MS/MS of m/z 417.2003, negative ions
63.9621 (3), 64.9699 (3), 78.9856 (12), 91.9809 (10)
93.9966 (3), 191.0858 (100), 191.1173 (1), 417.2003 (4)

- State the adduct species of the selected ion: [M-H]-
- what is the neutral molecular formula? C18H34N4O3S2
- Enter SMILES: CS(=O)(=O)NCC1CCCCN1C(=O)NCC1(N2CCSCC2)CCCC1
- Instrument: Orbitrap ID-X
- CE: NCE 20/30/60 merged
